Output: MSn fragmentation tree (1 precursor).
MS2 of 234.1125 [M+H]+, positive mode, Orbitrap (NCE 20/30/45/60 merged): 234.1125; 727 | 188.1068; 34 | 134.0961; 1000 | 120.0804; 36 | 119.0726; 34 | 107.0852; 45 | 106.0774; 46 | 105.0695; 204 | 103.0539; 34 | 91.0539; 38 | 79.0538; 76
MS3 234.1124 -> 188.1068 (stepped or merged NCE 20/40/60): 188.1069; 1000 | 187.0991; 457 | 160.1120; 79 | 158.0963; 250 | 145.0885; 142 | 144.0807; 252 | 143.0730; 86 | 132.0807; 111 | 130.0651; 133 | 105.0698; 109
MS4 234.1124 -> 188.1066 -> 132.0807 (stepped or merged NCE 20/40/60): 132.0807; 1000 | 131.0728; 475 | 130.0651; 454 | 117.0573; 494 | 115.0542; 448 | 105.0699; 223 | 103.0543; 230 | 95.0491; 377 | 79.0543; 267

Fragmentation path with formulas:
C13H16NO3+ -(CH2O2)-> C12H14NO+ -(C3H4O)-> C9H10N+
What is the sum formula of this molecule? C13H15NO3
Structure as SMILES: Cc1cccc(N2CC(C(=O)O)CC2=O)c1C
